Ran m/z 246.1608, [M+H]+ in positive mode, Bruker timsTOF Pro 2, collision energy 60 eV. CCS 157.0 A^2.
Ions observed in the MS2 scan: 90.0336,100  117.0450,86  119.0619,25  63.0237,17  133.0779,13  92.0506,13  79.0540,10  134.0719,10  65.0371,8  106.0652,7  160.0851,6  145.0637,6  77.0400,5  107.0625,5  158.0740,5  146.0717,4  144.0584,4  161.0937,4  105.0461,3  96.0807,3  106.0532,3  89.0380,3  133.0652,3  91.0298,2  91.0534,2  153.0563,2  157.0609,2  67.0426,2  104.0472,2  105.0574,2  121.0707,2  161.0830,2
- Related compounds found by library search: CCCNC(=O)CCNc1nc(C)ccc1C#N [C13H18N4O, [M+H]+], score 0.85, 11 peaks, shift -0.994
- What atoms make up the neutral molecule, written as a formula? C14H19N3O
- Annotate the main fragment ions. 119.0619 C7H7N2+, 117.0450 C7H5N2+, 90.0336 C6H4N+
- Groups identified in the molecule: alcohol, nitrile, pyridine
- What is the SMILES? Cc1ccc(N2CCCC(C)(O)CC2)nc1C#N
